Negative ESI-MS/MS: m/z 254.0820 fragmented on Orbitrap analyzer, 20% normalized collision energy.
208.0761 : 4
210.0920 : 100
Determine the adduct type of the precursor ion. [M-H]-. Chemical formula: C15H13NO3. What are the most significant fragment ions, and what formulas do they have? 210.0920 C14H12NO-; 208.0761 C14H10NO-. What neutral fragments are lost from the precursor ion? CO2 (carbon dioxide) to 210.0920, CH2O2 (formic acid (or H2O + CO)) to 208.0761. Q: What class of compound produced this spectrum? Carbonyl compounds. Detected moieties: carboxylic acid; ketone; benzene ring. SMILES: O=C(c1ccccc1)c1ccc2n1CCC2C(=O)O. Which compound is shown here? Ketorolac.
